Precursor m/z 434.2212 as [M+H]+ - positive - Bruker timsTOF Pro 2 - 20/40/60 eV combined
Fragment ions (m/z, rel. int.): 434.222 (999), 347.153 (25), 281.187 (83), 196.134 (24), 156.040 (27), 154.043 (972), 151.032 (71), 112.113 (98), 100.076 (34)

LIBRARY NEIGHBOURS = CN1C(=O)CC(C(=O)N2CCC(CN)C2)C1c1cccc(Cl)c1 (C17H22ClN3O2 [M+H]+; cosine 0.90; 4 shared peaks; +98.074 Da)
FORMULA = C23H32ClN3O3
FRAGMENTS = 154.043 C8H9ClN+; 151.032 C9H8Cl+; 112.113 C7H14N+; 100.076 C5H10NO+
DIAGNOSTIC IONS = 100.076 = methylene-morpholinium
GROUPS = amide; lactam; tertiary amine; benzene ring; piperidine; morpholine; aryl chloride
SMILES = CN1C(=O)CC(C(=O)N2CCC(C)(CN3CCOCC3)CC2)C1c1cccc(Cl)c1
